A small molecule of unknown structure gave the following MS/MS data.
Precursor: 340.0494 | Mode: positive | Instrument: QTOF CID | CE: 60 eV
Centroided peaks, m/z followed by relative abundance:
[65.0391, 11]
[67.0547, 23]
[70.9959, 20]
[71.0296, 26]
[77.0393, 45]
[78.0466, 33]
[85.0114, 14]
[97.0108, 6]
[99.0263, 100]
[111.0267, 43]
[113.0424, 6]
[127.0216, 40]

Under [M+H]+, neutral M equals 340.0494 - 1.0073 = 339.0421 Da.
Taking C12H15F2NO4S2 from the 106 candidates at 10 ppm (+3.1 ppm error, RDBE 5).
Explaining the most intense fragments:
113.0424 C6H9S+, loss of C6H7F2NO4S
111.0267 C6H7S+, loss of C6H9F2NO4S
99.0263 C5H7S+, loss of C7H9F2NO4S
97.0108 C5H5S+, loss of C7H11F2NO4S
77.0393 C3H6FO+, loss of C9H10FNO3S2
71.0296 C4H4F+, loss of C8H12FNO4S2
Record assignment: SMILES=Cc1cc(C)c(S(=O)(=O)N2CCC(F)(F)C(C(=O)O)C2)s1; formula=C12H15F2NO4S2
